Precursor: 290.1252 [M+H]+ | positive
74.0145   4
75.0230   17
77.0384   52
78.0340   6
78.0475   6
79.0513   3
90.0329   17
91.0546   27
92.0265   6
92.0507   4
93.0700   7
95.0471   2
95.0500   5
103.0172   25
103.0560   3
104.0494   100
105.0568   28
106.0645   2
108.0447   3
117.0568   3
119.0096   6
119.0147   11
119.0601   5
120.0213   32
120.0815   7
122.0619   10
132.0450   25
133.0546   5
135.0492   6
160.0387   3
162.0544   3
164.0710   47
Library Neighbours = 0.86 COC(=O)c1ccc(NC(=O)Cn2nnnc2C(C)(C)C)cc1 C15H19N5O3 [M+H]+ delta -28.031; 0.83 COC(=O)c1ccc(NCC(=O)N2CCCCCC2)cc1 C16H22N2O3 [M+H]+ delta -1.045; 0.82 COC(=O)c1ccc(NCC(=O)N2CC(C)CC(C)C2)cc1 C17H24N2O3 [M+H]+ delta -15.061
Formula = C13H15N5O3
Diagnostic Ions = 77.0384 = phenyl
Smiles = CCc1nnnn1CC(=O)Nc1ccc(C(=O)OC)cc1
Name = methyl 4-[2-(5-ethyl-1H-1,2,3,4-tetrazol-1-yl)acetamido]benzoate
Instrument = Bruker timsTOF Pro 2
Collision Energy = 60 eV
Ccs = 174.3
